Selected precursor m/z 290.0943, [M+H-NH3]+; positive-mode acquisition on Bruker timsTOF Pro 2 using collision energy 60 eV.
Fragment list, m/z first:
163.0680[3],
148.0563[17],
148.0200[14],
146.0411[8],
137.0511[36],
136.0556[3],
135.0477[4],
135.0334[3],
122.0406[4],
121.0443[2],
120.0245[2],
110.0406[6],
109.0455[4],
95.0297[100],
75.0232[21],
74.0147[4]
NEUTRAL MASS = 306.1128
DIAGNOSTIC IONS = 109.0455 = fluorobenzyl
FORMULA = C14H15FN4O3
GROUPS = amide, benzene ring, aryl fluoride
SMILES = CN(CC(N)=O)C(=O)CCc1nc(-c2ccc(F)cc2)no1
